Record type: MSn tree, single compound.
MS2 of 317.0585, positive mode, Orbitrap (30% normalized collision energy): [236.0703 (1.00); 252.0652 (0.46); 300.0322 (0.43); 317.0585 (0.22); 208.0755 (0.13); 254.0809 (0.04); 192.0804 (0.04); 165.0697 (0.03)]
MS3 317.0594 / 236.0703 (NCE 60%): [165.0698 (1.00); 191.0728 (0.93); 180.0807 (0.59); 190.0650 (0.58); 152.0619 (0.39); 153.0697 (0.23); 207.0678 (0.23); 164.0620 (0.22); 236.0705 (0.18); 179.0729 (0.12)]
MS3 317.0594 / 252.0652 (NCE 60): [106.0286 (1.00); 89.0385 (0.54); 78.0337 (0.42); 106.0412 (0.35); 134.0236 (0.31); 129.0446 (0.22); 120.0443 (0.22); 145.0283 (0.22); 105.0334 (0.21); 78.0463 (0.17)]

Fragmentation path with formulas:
C15H13N2O4S+, minus H3NO2S gives C15H10NO2+
{"adduct": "[M+H]+", "formula": "C15H12N2O4S", "name": "4-[(2-oxochromen-4-yl)amino]benzenesulfonamide", "smiles": "NS(=O)(=O)c1ccc(Nc2cc(=O)oc3ccccc23)cc1"}
